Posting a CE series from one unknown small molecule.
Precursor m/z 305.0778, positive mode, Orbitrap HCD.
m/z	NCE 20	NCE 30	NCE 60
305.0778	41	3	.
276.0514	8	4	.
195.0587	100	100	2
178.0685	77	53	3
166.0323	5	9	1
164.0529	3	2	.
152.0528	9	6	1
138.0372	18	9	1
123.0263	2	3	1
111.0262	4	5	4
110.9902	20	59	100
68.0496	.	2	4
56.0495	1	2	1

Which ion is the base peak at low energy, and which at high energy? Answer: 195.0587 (C9H11N2OS+) and 110.9902 (C5H3OS+), respectively.
- State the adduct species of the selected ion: [M+H]+
- Note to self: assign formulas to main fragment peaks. 195.0587 C9H11N2OS+, 178.0685 C10H12NS+, 138.0372 C7H8NS+, 110.9902 C5H3OS+
- Empirical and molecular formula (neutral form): C15H16N2OS2
- Structure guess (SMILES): O=C(c1ccsc1)N1CC(N2CCc3sccc3C2)C1
